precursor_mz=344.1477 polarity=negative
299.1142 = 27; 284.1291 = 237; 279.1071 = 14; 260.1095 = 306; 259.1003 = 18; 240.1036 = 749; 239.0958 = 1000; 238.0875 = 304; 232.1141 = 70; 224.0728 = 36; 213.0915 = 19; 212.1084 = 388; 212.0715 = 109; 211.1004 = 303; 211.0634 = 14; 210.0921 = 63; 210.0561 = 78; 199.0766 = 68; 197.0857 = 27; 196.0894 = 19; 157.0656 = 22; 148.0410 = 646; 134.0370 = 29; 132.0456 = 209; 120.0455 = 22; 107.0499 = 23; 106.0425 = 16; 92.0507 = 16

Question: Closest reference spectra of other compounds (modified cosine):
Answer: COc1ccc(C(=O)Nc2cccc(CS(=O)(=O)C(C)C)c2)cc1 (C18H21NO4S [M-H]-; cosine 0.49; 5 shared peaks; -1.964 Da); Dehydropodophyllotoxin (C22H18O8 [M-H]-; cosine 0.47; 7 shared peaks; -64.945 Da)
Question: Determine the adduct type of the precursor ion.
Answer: [M-H]-
Question: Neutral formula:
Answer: C17H22F3NO3
Question: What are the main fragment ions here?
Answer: 240.1036 C15H14NO2-, 212.1084 C14H14NO-, 148.0410 C8H6NO2-
Question: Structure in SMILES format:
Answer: Cc1cc(NC(=O)C2CCCCC2C(F)(F)F)ccc1OCCO
Question: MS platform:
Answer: Bruker timsTOF Pro 2
Question: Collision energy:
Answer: 40 eV
Question: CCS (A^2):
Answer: 185.2
